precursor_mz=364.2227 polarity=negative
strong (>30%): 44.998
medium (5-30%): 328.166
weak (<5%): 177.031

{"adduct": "[M+HCOO]-", "formula": "C18H29N3O2", "smiles": "CC(C)N1CCC(CNC(=O)NCCOc2ccccc2)CC1", "instrument": "Orbitrap ID-X", "collision_energy": "NCE 15/20/60 merged"}
